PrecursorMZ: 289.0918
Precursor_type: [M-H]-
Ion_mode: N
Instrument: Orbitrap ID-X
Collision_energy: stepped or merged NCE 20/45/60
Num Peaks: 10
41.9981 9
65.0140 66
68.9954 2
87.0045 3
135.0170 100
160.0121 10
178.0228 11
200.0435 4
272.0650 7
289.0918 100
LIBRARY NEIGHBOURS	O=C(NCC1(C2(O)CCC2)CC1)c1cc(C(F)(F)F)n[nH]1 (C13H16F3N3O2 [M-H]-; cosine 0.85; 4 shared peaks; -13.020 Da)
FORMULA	C11H13F3N4O2
FRAGMENTS	272.0650 C11H9F3N3O2-, 200.0435 C8H5F3N3-, 160.0121 C5HF3N3-, 135.0170 C4H2F3N2-, 65.0140 C3HN2-, 41.9981 CNO-
NEUTRAL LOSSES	H3N (ammonia) to 272.0650
SMILES	NC(=O)C1CCCN(C(=O)c2cc(C(F)(F)F)[nH]n2)C1
